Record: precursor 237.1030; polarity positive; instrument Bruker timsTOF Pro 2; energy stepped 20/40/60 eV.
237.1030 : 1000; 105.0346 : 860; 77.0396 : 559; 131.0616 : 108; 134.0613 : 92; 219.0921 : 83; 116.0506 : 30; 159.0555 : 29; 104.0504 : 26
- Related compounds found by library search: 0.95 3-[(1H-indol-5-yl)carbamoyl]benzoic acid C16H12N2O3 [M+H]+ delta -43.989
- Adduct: [M+H]+
- What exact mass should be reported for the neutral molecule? 236.0950
- Composition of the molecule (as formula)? C15H12N2O
- Main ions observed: 131.0616 C8H7N2+, 105.0346 C7H5O+, 77.0396 C6H5+
- Neutral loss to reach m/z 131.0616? C7H6O
- Any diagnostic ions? 105.0346 = benzoyl; 77.0396 = phenyl
- Which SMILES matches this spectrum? O=C(Nc1ccc2[nH]ccc2c1)c1ccccc1
- Name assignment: N-(1H-indol-5-yl)benzamide
